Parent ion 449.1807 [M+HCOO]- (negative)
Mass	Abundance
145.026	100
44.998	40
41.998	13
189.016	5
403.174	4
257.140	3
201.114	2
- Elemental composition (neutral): C21H23F3N4O
- Which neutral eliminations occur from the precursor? CH2O2 (formic acid from the adduct) to 403.174
- Note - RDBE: 11
- Structural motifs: amide, benzene ring, piperidine, trifluoromethyl
- Propose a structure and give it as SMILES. O=C(NC1CCN(c2cc3c(nn2)CCCC3)CC1)c1cccc(C(F)(F)F)c1
- MS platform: Orbitrap ID-X
- Energy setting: NCE 60%
